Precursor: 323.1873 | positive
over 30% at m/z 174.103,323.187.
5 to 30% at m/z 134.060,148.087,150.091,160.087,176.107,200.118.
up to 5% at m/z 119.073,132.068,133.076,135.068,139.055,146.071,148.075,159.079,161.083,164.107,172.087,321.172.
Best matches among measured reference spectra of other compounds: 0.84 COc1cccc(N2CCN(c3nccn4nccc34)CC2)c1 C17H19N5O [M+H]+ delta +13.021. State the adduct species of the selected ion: [M+H]+. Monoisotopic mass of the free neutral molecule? 322.1794. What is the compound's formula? C19H22N4O. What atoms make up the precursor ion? C19H23N4O+. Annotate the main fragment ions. 176.107 C11H14NO+, 174.103 C10H12N3+, 134.060 C8H8NO+. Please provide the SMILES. COc1cccc(N2CCN(c3nc4ccccc4n3C)CC2)c1. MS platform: Orbitrap ID-X. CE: NCE 45.
